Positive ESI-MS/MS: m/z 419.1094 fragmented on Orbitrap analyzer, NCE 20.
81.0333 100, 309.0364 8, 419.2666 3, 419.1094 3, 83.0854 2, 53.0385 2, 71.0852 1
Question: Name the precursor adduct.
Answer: [M+H]+
Question: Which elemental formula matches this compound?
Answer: C20H22N2O4S2
Question: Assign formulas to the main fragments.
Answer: 309.0364 C13H13N2O3S2+, 81.0333 C5H5O+
Question: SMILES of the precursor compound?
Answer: O=C(C1CCCCC1)N(Cc1ccco1)c1nc2ccc(S(C)(=O)=O)cc2s1
